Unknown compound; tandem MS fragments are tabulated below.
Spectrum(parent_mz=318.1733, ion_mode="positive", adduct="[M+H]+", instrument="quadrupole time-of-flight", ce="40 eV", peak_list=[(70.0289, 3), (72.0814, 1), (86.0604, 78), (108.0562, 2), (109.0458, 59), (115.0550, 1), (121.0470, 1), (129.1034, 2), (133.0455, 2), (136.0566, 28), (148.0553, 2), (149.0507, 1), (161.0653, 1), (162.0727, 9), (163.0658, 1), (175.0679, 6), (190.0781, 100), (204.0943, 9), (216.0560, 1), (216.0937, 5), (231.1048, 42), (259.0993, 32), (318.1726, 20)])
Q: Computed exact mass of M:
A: 317.1652
Q: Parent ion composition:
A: C16H21FN5O+
Q: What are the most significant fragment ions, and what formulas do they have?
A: 190.0781 C10H9FN3+, 109.0458 C7H6F+, 86.0604 C4H8NO+
Q: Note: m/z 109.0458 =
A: C7H6F+
Q: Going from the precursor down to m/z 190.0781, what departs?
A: C6H12N2O
Q: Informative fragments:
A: 109.0458 = fluorobenzyl
Q: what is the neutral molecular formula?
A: C16H20FN5O
Q: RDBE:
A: 9
Q: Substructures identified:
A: urea, benzene ring, aryl fluoride
Q: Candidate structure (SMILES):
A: CCN(C)C(=O)N1CCn2c(Cc3ccccc3F)nnc2C1
